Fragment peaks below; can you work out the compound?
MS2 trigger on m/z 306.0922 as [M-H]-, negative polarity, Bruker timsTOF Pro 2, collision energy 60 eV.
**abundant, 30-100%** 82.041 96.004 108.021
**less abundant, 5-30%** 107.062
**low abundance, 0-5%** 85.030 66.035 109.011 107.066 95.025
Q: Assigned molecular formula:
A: C14H17N3O3S
Q: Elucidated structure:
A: CC(C(=O)Nc1ccn(C(C)(C)C(=O)O)n1)c1cccs1
